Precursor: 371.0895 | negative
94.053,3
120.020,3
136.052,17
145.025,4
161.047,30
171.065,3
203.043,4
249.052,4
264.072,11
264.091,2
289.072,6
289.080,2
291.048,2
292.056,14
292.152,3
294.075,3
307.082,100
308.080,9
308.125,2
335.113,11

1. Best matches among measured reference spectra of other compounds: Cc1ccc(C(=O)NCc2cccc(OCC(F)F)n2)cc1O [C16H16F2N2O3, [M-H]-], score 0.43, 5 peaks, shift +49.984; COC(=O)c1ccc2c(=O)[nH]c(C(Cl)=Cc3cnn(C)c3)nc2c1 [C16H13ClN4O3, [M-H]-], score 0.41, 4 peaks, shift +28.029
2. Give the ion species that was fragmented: [M+Cl]-
3. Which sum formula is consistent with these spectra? C16H15F3N4O
4. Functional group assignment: amide, benzene ring, pyrimidine, trifluoromethyl
5. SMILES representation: Nc1ncncc1C(=O)NC1(c2cccc(C(F)(F)F)c2)CCC1
6. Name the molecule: 4-amino-N-{1-[3-(trifluoromethyl)phenyl]cyclobutyl}pyrimidine-5-carboxamide
7. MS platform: Bruker timsTOF Pro 2
8. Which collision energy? 40 eV
9. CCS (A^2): 256.8
